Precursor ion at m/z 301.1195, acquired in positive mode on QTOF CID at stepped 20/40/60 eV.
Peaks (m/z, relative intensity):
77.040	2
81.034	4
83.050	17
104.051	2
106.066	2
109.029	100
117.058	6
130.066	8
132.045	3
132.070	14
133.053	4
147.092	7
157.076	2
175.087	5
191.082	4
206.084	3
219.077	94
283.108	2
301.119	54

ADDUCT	[M+H]+
CANDIDATE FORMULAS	C16H16N2O4 (+4.1 ppm), C14H18F2N2OS (+4.8 ppm), C16H17ClN4 (-6.5 ppm), C10H25N2O2PS2 (+9.1 ppm), C21H16O2 (-9.4 ppm); 43 CHNOPSFCl formulas within 10 ppm
FORMULA	C16H16N2O4
SMILES	Cc1ccoc1C(=O)Nc1cccc(N2CCOC2=O)c1C
NAME	3-methyl-N-[2-methyl-3-(2-oxo-1,3-oxazolidin-3-yl)phenyl]furan-2-carboxamide
